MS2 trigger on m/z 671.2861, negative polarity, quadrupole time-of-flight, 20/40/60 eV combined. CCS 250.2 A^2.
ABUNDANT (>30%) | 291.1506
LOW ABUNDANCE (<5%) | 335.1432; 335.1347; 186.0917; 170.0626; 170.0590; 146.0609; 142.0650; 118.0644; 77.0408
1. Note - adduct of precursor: [2M-H]-
2. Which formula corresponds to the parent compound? C20H20N2O3
3. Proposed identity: 2-[3-(1H-indol-5-yl)-N-methylpropanamido]-2-phenylacetic acid
4. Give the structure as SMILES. O=C(O)C(c1ccccc1)N(C)C(=O)CCc1ccc2[nH]ccc2c1
